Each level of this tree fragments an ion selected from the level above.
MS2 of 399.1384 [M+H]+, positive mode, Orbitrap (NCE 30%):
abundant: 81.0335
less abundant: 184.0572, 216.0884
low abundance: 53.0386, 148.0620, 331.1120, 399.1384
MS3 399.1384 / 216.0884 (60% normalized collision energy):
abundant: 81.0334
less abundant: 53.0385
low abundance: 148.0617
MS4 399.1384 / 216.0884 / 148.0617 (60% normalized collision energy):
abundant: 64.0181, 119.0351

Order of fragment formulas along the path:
C19H17F2N6O2+, minus C9H7F2NO gives C10H10N5O+, minus C4H4O gives C6H6N5+
FORMULA	C19H16F2N6O2
SMILES	O=C(NCCn1ncc2c(NCc3ccco3)ncnc21)c1ccc(F)cc1F
